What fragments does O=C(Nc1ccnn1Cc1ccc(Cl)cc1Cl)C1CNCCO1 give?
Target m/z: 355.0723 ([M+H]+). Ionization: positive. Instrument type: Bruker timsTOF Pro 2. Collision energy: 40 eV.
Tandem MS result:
```
[86.0597, 18] "C4H8NO+"
[96.0558, 4] "C4H6N3+"
[158.9766, 100] "C7H5Cl2+"
[242.0250, 7] "C10H10Cl2N3+"
```
Ion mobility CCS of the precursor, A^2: 179.8
